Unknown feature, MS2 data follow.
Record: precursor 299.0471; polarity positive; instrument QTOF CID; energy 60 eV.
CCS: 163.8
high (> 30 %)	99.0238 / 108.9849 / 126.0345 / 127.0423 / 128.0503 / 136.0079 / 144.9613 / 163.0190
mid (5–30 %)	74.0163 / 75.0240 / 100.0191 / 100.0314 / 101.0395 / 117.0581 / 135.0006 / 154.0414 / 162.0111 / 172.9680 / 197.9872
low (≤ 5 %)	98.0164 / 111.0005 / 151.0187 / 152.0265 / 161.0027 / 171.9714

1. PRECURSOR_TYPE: [M+H]+
2. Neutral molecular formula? C12H12Cl2N4O
3. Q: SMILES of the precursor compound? c1(Cl)cccc(-n2cc(CN(C)C(C)=O)nn2)c1Cl
